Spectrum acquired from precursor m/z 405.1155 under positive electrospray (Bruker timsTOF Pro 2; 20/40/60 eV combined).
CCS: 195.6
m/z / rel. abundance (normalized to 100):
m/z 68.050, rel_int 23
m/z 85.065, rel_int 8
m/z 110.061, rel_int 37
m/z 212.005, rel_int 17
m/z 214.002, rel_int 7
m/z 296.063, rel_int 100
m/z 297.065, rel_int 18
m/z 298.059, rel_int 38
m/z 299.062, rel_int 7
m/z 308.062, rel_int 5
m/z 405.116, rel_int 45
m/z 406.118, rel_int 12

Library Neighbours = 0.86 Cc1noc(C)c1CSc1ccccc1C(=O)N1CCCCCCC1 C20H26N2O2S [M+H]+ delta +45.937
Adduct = [M+H]+
Formula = C19H21ClN4O2S
Smiles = n1nc(-c2ccc(Cl)cc2)n(CC2CCCO2)c1SCc1c(C)noc1C
